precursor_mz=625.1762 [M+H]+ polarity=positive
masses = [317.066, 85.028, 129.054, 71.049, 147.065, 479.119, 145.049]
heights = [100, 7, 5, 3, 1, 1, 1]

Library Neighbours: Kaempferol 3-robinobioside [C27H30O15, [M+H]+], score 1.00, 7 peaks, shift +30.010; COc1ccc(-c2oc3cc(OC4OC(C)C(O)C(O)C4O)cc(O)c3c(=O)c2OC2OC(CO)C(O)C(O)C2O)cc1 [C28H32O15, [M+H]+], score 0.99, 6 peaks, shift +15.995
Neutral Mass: 624.1690
Candidate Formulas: C16H39Cl2N6O13P (-0.1 ppm), C40H30FO2PS (+0.2 ppm), C28H32O16 (-0.2 ppm), C31H33ClF4N2OS2 (+4.9 ppm); 522 CHNOPSFCl formulas within 5 ppm
Formula: C28H32O16
Rdbe: 13
Class: Flavonoids / Flavonoid glycosides
Np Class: Shikimates and Phenylpropanoids / Flavonoids
Groups: phenol; alcohol; methoxy; glycoside; benzene ring
Smiles: COc1cc(-c2oc3cc(O)cc(O)c3c(=O)c2OC2OC(COC3OC(C)C(O)C(O)C3O)C(O)C(O)C2O)ccc1O
Reported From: Calendula officinalis, Ginkgo biloba, Artemisia capillaris, Nitraria retusa, among others
Instrument: Orbitrap ID-X
Collision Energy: NCE 20
